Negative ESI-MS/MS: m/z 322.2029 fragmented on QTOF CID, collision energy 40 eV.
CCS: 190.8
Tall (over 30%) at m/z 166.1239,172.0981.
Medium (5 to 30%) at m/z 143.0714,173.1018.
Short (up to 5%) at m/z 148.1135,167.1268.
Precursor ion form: [M-H]-
Exact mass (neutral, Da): 323.2097
Formula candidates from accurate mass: C18H29NO4 (+1.6 ppm), C16H31F2NOS (+2.3 ppm), C19H30FNS (+5.8 ppm), C13H27F2N5O2 (-9.6 ppm); 16 CHNOPSFCl formulas within 10 ppm
Which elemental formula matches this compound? C18H29NO4
What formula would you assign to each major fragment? 172.0981 C8H14NO3-; 166.1239 C10H16NO-; 143.0714 C7H11O3-
Propose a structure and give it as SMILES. C(NC(=O)C=C1CCC(C)(C)CC1)C(C(=O)O)C1CCOCC1
Name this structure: 3-[2-(4,4-dimethylcyclohexylidene)acetamido]-2-(oxan-4-yl)propanoic acid
